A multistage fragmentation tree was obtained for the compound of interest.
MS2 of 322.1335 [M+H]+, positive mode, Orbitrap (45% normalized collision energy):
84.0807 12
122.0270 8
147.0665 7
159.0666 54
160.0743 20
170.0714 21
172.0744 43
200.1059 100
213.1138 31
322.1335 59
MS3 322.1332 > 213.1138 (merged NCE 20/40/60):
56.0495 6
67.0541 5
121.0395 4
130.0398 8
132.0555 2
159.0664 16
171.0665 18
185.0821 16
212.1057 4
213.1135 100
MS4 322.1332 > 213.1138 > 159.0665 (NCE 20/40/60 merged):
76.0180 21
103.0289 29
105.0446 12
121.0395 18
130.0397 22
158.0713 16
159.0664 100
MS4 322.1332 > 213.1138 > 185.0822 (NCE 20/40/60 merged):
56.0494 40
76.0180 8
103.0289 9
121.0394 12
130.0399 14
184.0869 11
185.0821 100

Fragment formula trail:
C14H20N5O2S+ -(C2H7NO2S)-> C12H13N4+ -(C4H6)-> C8H7N4+
C14H20N5O2S+ -(C2H7NO2S)-> C12H13N4+ -(C2H4)-> C10H9N4+
Deduce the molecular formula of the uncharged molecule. C14H19N5O2S. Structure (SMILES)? CN(C1CCCN(c2ncnc3cnccc23)C1)S(C)(=O)=O. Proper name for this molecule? N-methyl-N-(1-{pyrido[3,4-d]pyrimidin-4-yl}piperidin-3-yl)methanesulfonamide.
